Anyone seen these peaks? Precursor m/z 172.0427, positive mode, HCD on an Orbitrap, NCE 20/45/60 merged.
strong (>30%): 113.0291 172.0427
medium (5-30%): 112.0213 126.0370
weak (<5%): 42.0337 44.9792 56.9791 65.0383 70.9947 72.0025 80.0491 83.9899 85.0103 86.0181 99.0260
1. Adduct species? [M+H]+
2. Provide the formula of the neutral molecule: C7H9NO2S
3. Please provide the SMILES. Cc1ncsc1CCC(=O)O
